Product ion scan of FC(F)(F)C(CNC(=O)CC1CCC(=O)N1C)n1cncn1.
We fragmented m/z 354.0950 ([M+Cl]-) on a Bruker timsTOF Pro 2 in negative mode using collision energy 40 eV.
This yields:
[68.0248, 6]
[83.0057, 4]
[130.0224, 100]
[135.0311, 3]
[137.0723, 9]
[167.0826, 12]
[258.1030, 3]
